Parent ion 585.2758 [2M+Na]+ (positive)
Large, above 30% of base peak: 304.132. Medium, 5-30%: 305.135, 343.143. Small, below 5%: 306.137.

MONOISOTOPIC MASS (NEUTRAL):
281.1427
State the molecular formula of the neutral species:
C15H20FNO3
Annotated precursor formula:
C30H40F2N2NaO6+
MS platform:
Bruker timsTOF Pro 2
Which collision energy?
20/40/60 eV combined
Collision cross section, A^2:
234.0
